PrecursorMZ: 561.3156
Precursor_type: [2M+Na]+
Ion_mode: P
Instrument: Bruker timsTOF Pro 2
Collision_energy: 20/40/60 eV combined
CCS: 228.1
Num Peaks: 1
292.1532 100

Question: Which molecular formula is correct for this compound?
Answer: C14H23NO4
